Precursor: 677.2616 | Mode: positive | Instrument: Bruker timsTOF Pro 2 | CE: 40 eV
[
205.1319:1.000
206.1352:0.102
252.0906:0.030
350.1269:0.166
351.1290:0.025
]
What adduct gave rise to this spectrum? [2M+Na]+
What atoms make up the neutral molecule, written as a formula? C13H21N5O3S
What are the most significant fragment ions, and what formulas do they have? 205.1319 C10H18N2NaO+
Top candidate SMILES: CC(=O)N(CC1CCCN1S(=O)(=O)c1cnnn1C)C1CC1
